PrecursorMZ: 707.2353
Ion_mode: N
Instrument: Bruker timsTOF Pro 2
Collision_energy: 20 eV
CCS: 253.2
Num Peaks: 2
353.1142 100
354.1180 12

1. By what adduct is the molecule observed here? [2M-H]-
2. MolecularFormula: C19H18N2O5
3. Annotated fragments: 353.1142 C19H17N2O5-
